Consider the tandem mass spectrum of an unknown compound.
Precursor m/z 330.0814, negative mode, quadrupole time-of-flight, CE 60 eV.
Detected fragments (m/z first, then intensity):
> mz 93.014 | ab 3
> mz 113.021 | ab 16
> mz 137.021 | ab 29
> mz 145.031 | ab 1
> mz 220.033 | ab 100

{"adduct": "[M-H]-", "formula": "C15H11F2N5O2", "smiles": "Cn1nc(C(=O)Nc2cc(-c3c(F)cccc3F)[nH]n2)ccc1=O"}
